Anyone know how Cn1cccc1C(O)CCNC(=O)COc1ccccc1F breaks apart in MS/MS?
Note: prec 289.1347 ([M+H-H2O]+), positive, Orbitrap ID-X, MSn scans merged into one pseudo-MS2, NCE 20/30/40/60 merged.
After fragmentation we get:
big peaks [above 30% of base peak] | 42.0338	120.0805
mid-size peaks [5-30%] | 51.0229	77.0385	79.0541	95.0491	148.1118	289.1374
small peaks [below 5%] | 53.0385	105.0446	105.0572
